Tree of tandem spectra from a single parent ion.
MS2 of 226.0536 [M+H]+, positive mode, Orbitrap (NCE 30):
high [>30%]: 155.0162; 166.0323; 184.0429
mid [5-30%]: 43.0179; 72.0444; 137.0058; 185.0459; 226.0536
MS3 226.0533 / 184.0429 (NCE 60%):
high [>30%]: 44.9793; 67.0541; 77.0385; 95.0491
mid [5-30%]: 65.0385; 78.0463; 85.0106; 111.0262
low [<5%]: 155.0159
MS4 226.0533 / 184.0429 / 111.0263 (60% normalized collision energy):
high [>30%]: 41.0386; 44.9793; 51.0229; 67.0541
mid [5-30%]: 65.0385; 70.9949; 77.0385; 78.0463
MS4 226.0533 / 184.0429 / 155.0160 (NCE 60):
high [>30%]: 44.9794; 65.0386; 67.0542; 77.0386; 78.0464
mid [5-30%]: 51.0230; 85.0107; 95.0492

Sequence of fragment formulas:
C10H12NO3S+, minus C2H2O gives C8H10NO2S+, minus C2H3NO2 gives C6H7S+
C10H12NO3S+, minus C2H2O gives C8H10NO2S+, minus CH3N gives C7H7O2S+
What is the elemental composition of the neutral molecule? C10H11NO3S
Please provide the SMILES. CC(=O)N1CCc2sc(C(=O)O)cc2C1
